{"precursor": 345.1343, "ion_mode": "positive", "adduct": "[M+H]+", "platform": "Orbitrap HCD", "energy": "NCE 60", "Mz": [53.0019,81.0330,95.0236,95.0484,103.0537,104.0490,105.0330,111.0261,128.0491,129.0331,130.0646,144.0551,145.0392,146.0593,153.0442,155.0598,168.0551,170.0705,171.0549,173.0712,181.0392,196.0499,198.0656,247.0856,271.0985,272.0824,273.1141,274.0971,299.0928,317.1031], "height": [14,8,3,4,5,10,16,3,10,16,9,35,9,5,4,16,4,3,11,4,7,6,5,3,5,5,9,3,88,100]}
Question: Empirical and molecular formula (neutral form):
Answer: C20H16N4O2
Question: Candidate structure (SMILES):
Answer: CCOC(=O)c1cnc2nc(-c3ccccc3)nn2c1-c1ccccc1
